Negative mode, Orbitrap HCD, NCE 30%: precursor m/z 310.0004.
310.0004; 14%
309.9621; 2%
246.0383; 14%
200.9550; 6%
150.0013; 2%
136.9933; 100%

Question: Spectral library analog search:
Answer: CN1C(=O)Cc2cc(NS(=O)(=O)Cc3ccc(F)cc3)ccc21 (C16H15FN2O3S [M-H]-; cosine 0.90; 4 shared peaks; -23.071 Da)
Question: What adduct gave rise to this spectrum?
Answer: [M-H]-
Question: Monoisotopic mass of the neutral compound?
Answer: 311.0086
Question: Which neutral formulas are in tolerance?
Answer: C13H10FNO3S2 (-3.0 ppm), C11H4F3N5OS (-3.8 ppm), C10H7Cl2N7O (-4.0 ppm), C16H4ClF2N3 (+4.8 ppm), C11H9F4NOS2 (+4.8 ppm); 39 CHNOPSFCl formulas within 5 ppm
Question: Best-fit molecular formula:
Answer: C13H10FNO3S2
Question: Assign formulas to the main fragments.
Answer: 246.0383 C13H9FNOS-; 200.9550 C6H3NO3S2-; 136.9933 C6H3NOS-
Question: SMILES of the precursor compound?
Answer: O=C1CS(=O)(=O)N(Cc2cccc(F)c2)c2ccsc21
